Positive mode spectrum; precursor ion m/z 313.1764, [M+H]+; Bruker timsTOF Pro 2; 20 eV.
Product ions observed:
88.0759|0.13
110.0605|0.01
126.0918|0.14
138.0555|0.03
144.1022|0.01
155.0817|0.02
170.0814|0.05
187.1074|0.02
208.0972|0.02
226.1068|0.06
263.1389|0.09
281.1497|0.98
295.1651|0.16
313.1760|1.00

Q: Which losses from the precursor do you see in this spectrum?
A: H2O (water) to 295.1651, CH4O (methanol) to 281.1497
Q: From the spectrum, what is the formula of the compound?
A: C15H24N2O5
Q: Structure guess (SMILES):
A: COCCN1CC(C(=O)NC2CCC(C(=O)O)CC2)CC1=O
